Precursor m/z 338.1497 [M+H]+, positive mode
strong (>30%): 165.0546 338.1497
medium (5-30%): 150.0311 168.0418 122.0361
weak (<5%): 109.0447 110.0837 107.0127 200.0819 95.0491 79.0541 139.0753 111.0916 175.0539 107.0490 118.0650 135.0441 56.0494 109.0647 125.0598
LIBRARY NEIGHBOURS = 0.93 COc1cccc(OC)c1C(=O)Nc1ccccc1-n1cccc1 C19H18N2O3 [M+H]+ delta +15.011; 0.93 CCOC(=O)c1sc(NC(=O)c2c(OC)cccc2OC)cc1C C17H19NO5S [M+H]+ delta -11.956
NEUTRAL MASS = 337.1426
CANDIDATE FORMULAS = C19H19N3O3 (-0.6 ppm), C15H23F3NO2P (+1.7 ppm), C12H25ClN5O2P (-3.0 ppm); 24 CHNOPSFCl formulas within 5 ppm
FORMULA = C19H19N3O3
FRAGMENTS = 165.0546 C9H9O3+, 150.0311 C8H6O3+, 122.0361 C7H6O2+
GROUPS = amide, methoxy, benzene ring, pyrazole
SMILES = COc1cccc(OC)c1C(=O)Nc1cnn(-c2ccccc2)c1C
INSTRUMENT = Orbitrap ID-X
COLLISION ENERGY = merged NCE 20/30/60
